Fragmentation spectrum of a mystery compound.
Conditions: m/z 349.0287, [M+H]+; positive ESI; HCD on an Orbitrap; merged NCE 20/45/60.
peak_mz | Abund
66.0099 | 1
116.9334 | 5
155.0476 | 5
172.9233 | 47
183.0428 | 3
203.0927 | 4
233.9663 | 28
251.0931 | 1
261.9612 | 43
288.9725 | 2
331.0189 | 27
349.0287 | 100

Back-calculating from [M+H]+, 349.0287 - 1.0073 yields a neutral mass of 348.0214 Da.
The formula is C14H13BrN4O2 (-2.2 ppm, RDBE 10).
Working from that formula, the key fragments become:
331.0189 C14H12BrN4O+, loss of water (H2O)
203.0927 C10H11N4O+, loss of C4H3BrO
172.9233 C5H2BrO2+, loss of C9H12N4
116.9334 C3H2Br+, loss of C11H12N4O2
Answer: 5-BROMO-N-[2-(PROPAN-2-YL)-[1,2,4]TRIAZOLO[1,5-A]PYRIDIN-8-YL]FURAN-2-CARBOXAMIDE; C14H13BrN4O2; CC(C)c1nc2c(NC(=O)c3ccc(Br)o3)cccn2n1
